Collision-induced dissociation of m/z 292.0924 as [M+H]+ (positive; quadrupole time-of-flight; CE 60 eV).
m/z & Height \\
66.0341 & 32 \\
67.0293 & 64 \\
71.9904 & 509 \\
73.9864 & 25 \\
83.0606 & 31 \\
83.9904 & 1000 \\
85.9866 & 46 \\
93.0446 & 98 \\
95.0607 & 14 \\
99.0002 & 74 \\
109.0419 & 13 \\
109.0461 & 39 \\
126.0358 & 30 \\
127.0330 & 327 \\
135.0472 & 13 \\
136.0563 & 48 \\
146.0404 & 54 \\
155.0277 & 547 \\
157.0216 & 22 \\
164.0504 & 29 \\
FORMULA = C14H14FN3OS
SMILES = CCNc1nc(C(=O)N2CCc3c(F)cccc32)cs1
